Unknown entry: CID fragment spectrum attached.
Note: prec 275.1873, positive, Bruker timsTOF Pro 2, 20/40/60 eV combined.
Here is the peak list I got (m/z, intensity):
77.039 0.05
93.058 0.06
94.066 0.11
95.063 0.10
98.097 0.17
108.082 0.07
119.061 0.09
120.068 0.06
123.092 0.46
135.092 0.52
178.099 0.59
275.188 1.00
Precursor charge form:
[M+H]+
neutral_monoisotopic_mass:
274.1794
State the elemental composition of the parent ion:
C15H23N4O+
Fragment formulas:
178.099 C9H12N3O+, 135.092 C8H11N2+, 123.092 C7H11N2+, 119.061 C7H7N2+, 108.082 C7H10N+, 98.097 C6H12N+, 95.063 C5H7N2+, 94.066 C6H8N+
Q: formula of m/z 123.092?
C7H11N2+
For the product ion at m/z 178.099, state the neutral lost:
C6H11N
Determine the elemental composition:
C15H22N4O
RDBE:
7
What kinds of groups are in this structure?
urea; pyrazole
Structure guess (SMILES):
Cn1ncc(C2CC2)c1CNC(=O)NC1C2CCCC21
